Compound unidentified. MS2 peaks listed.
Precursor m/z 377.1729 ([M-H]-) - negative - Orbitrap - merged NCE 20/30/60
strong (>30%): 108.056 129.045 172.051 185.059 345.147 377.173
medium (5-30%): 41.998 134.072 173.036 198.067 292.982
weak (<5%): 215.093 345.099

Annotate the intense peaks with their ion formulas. 345.147 C19H17N6O-; 215.093 C11H11N4O-; 198.067 C11H8N3O-; 172.051 C9H6N3O-; 134.072 C7H8N3-; 129.045 C8H5N2-; 108.056 C5H6N3-; 41.998 CNO-
Label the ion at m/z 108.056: C5H6N3-
Which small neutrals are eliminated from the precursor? CH4O (methanol) to 345.147
Empirical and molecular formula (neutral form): C20H22N6O2
Identify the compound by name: N-{[(2S,4S)-4-methoxy-1-(6-methylpyrimidin-4-yl)pyrrolidin-2-yl]methyl}-1,7-naphthyridine-3-carboxamide
Suggested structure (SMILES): COC1CC(CNC(=O)c2cnc3cnccc3c2)N(c2cc(C)ncn2)C1
